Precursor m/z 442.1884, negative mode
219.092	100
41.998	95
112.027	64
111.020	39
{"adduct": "[M-H]-", "neutral_mass": "443.1957", "formula": "C25H25N5O3", "fragments": "219.092 C15H11N2-; 111.020 C4H3N2O2-; 41.998 CNO-", "smiles": "Cc1ccc2nc(-c3cccnc3)cc(C(=O)N3CCCC3CC3(C)NC(=O)NC3=O)c2c1", "instrument": "Orbitrap ID-X", "collision_energy": "60% (normalized)"}
